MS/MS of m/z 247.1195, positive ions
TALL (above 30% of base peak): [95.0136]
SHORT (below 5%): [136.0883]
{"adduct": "[M+H]+", "formula": "C12H14N4O2", "fragments": "136.0883 C7H10N3+, 95.0136 C5H3O2+", "smiles": "O=C(c1ccoc1)N1CCCCC1c1nc[nH]n1", "instrument": "Bruker timsTOF Pro 2", "collision_energy": "40 eV", "ccs": "150.0"}
